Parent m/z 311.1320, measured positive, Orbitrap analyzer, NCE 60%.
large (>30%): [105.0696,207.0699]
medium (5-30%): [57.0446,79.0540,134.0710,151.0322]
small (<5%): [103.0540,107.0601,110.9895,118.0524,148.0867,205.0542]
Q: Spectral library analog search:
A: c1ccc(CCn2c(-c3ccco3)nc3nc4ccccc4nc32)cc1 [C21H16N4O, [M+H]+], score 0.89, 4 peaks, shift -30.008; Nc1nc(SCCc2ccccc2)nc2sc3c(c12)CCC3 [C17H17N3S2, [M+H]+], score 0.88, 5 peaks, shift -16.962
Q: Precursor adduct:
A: [M+H]+
Q: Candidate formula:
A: C17H18N4S
Q: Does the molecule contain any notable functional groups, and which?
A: aniline nitrogen, thioether, benzene ring
Q: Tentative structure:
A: Cc1ccc(CSc2nnc(-c3ccc(N)cc3)n2C)cc1
